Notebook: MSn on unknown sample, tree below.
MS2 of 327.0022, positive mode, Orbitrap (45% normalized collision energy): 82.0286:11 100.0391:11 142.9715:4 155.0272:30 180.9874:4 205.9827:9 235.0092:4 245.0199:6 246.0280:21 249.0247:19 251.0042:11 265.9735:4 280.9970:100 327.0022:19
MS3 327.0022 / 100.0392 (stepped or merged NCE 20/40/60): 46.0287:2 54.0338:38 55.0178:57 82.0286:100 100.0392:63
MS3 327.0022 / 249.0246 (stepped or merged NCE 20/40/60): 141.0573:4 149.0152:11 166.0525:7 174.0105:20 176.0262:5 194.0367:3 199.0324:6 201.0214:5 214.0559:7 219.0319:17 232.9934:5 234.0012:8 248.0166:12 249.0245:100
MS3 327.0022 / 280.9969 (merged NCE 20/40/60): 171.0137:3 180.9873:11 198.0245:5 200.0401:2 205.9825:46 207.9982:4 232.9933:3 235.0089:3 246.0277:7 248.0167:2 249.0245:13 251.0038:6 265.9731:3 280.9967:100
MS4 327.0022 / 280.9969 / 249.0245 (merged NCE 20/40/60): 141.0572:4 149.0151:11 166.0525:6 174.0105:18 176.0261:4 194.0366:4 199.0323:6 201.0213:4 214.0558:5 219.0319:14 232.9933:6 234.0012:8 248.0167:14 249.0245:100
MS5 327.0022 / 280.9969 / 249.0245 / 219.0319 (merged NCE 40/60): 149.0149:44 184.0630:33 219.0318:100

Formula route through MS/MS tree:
C13H12ClN2O2S2+, minus CH2O2 gives C12H10ClN2S2+, minus S gives C12H10ClN2S+
Note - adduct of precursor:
[M+H]+
Q: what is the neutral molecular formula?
C13H11ClN2O2S2
Suggested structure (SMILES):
C(C(=O)O)c1cnc(SC)nc1Sc1ccc(Cl)cc1
Any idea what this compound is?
[4-[(4-chlorophenyl)sulfanyl]-2-(methylsulfanyl)-5-pyrimidinyl]acetic acid
